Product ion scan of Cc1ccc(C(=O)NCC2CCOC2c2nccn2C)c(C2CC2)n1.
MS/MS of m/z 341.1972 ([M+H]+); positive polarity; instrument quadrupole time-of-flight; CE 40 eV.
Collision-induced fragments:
m/z;rel. int.
189.1031;13.5
174.0795;3.1
165.1028;29.0
160.0762;100.0
153.1028;62.4
147.0923;9.2
135.0919;22.1
134.0840;5.9
132.0812;56.9
131.0733;5.8
123.0921;11.0
122.0842;5.6
117.0577;24.6
111.0558;2.4
107.0606;2.2
95.0609;4.0
